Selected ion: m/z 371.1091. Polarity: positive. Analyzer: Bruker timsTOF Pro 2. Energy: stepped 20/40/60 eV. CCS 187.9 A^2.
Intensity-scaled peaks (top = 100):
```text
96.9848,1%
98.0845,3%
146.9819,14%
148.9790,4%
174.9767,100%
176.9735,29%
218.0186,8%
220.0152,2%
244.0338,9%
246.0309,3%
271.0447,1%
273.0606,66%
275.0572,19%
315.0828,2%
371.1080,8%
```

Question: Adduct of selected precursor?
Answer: [M+H]+
Question: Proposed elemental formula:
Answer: C16H17ClF2N4O2
Question: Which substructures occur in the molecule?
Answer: amide, tertiary amine, benzene ring, piperazine, aryl fluoride, aryl chloride
Question: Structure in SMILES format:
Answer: CCc1nc(CN2CCN(C(=O)c3cc(F)c(F)cc3Cl)CC2)no1
